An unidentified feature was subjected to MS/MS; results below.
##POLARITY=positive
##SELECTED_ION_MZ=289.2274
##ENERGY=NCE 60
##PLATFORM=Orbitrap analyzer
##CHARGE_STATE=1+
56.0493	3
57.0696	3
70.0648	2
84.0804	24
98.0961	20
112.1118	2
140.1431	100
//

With [M+H]+ as the ion type, we get M = 289.2274 - 1.0073 = 288.2201.
Candidates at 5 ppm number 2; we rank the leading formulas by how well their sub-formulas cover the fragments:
C18H28N2O -0.1 ppm, 100%
C15H29FN2O2 -4.1 ppm, 100%
Tie-break: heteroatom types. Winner C18H28N2O (-0.1 ppm, RDBE 6); runner-up C15H29FN2O2 needs more element kinds.
Diagnostic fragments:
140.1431 C9H18N+, loss of C9H11NO
98.0961 C6H12N+, loss of C12H17NO
84.0804 C5H10N+, loss of C13H19NO; tetrahydropyridinium (piperidine type)
56.0493 C3H6N+, loss of C15H23NO
Substructure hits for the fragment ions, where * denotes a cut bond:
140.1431 *C1CCCCN1CCCC
Result: Levobupivacaine | C18H28N2O | CCCCN1CCCCC1C(=O)Nc1c(C)cccc1C
